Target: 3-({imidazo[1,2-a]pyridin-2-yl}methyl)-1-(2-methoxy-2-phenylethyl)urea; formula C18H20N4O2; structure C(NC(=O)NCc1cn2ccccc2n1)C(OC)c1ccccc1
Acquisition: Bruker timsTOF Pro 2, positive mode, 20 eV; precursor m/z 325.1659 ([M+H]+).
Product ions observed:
+++ (> 30 %): [131.0609,148.0875,174.0668]
++ (5–30 %): [293.1404,325.1668]
CCS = 179.6
